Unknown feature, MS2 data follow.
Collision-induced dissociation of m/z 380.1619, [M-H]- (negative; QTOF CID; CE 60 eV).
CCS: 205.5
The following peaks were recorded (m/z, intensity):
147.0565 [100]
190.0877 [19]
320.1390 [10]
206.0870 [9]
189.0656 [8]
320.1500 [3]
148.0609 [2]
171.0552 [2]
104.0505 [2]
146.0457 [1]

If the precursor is [M-H]-, then M = 380.1619 + 1.0073 = 381.1692 Da.
We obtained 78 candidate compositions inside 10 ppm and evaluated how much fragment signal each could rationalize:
C21H23N3O4 +0.8 ppm, 100%
C11H21F2N9O4 +1.9 ppm, 100%
C18H24FN3O5 -2.2 ppm, 100%
Tie-break: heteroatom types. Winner C21H23N3O4 (+0.8 ppm, RDBE 12); runner-up C11H21F2N9O4 needs more element kinds.
My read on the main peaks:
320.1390 C19H18N3O2-, loss of C2H4O2
206.0870 C14H10N2-, loss of C7H12NO4
190.0877 C11H12NO2-, loss of C10H10N2O2
189.0656 C10H9N2O2-, loss of C11H13NO2
147.0565 C8H7N2O-, loss of C13H15NO3
The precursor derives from N-(3-acetamido-2-methylphenyl)-4-(morpholine-4-carbonyl)benzamide (C21H23N3O4), SMILES CC(=O)Nc1cccc(NC(=O)c2ccc(C(=O)N3CCOCC3)cc2)c1C.
